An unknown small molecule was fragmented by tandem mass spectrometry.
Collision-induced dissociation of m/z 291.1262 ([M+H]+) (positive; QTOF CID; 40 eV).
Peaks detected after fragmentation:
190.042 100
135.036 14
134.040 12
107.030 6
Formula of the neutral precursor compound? C14H15FN4O2
Elucidated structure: O=C(c1cnn(-c2ccc(F)cc2)n1)N1CCCC1CO
